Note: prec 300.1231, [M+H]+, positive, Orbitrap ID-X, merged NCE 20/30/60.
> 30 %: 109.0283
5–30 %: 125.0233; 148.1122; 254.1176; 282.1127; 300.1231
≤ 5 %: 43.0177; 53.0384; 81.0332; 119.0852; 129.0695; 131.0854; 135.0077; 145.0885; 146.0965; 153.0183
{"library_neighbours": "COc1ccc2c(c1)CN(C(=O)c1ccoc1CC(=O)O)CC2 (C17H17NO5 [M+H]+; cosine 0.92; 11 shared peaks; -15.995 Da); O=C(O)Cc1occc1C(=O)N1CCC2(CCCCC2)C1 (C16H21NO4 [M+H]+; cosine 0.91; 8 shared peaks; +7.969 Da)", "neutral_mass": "299.1158", "formula": "C17H17NO4", "neutral_losses": "H2O (water) to 282.1127; CH2O2 (formic acid (or H2O + CO)) to 254.1176", "groups": "carboxylic acid, amide, benzene ring, furan", "smiles": "O=C(O)Cc1occc1C(=O)N1CCc2ccccc2CC1"}
